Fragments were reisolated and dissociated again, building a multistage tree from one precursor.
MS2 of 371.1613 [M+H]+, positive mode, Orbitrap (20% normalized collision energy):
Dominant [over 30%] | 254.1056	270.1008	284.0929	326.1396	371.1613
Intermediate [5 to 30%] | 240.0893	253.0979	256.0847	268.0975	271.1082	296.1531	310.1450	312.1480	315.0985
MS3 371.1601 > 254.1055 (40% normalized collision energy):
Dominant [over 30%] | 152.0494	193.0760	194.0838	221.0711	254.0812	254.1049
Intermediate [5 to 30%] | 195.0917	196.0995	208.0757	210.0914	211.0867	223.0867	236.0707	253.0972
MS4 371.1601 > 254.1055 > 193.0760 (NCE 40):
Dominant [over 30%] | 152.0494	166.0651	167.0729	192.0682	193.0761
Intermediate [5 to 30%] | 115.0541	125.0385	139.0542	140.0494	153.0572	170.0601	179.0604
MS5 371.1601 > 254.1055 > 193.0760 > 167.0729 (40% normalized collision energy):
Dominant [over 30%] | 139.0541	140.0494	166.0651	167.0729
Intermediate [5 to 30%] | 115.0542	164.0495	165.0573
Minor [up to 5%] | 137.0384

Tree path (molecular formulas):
C20H23N2O5+ -(C5H9O3)-> C15H14N2O2+ -(C2H5O2)-> C13H9N2+ -(CN)-> C12H9N+
Formula	C20H22N2O5
Smiles	c1(C)nc(C)c(C(=O)OCC(C)C)c(-c2ccccc2N=O)c1C(=O)OC
Name	Dehydronitrosonisoldipine
